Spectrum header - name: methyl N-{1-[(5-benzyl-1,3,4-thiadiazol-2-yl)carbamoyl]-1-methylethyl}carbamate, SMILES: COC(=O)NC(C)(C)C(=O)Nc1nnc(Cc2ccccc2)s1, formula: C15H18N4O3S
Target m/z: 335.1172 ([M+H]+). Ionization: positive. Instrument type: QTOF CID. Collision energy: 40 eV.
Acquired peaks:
232.091 999 C12H14N3S+
192.060 967 C9H10N3S+
116.071 397 C5H10NO2+
218.039 345 C10H8N3OS+
114.013 181 C3H4N3S+
91.055 147 C7H7+
250.066 104
175.033 76 C9H7N2S+
84.046 51 C4H6NO+
154.044 50 C6H8N3S+
75.002 39
72.082 33 C4H10N+
139.992 32 C4H2N3OS+
73.066 32 C4H9O+
150.038 24
CCS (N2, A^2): 180.2
